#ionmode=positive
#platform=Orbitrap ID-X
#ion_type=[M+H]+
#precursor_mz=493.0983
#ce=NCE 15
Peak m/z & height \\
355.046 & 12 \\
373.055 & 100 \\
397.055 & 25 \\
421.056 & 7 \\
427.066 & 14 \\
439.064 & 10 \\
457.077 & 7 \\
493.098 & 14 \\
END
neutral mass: 492.0904
candidate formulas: C22H20O13 (+1.3 ppm), C20H23Cl2F5O4 (+3.4 ppm), C22H14F2N8O2S (-3.7 ppm); 265 CHNOPSFCl formulas within 5 ppm
formula: C22H20O13
neutral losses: H4O2 (two waters) to 457.077
name: Carminic acid
smiles: c12c(O)c(C3OC(CO)C(O)C(O)C3O)c(O)c(O)c1C(=O)c1cc(O)c(C(=O)O)c(C)c1C2=O
